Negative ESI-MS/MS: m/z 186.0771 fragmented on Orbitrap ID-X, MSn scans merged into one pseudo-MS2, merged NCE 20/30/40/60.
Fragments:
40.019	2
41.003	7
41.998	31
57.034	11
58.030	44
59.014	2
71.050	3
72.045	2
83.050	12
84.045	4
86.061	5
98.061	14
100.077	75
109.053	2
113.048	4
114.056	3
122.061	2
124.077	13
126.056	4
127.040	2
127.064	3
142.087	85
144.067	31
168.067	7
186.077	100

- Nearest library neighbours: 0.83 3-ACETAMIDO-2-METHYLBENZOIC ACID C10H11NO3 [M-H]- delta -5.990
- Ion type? [M-H]-
- So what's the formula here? C8H13NO4
- Which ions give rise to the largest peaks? 144.067 C6H10NO3-; 142.087 C7H12NO2-; 100.077 C5H10NO-; 58.030 C2H4NO-; 41.998 CNO-
- What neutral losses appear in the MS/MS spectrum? C2H2O (ketene) to 144.067, CO2 (carbon dioxide) to 142.087
- Any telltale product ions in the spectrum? 41.998 = cyanate
- 2D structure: C(CC(=O)C(C)NC(C)=O)C(=O)O
- Known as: Alaremycin 2
